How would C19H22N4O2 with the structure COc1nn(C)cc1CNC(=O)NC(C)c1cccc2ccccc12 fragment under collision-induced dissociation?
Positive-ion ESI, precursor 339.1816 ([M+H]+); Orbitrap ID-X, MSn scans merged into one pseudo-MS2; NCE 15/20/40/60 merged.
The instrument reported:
strong (>30%): 113.0707 98.0473
medium (5-30%): 125.0707 97.0395
weak (<5%): 67.0177 155.0853 82.0286 55.0178 69.0446
